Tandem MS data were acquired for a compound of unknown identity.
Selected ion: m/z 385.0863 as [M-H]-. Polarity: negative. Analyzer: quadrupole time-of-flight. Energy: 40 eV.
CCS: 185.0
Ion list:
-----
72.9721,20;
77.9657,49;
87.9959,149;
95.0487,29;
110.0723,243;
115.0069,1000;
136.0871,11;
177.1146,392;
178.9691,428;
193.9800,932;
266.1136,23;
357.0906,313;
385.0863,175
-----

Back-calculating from [M-H]-, 385.0863 + 1.0073 yields a neutral mass of 386.0936 Da.
Mass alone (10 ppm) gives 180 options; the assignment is C14H19ClN6O3S, error +2.0 ppm, RDBE 8.
Top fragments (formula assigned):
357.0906 C13H18ClN6O2S-, loss of carbon monoxide (CO)
193.9800 C4H5ClN3O2S-, loss of C10H13N3O
178.9691 C4H4ClN2O2S-, loss of C10H14N4O
177.1146 C9H13N4-, loss of C5H5ClN2O3S
115.0069 C4H4ClN2-, loss of C10H14N4O3S
Portions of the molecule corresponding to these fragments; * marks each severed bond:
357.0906 *C(CCCN(*)c1cc(C)nn1C)NS(=O)(=O)c1c(Cl)cnn1C
193.9800 *NS(=O)(=O)c1c(Cl)cnn1C
178.9691 *S(=O)(=O)c1c(Cl)cnn1C
115.0069 *c1c(Cl)cnn1C
The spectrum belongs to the C14H19ClN6O3S compound C1(=O)C(NS(=O)(=O)c2c(Cl)cnn2C)CCCN1c1cc(C)nn1C.
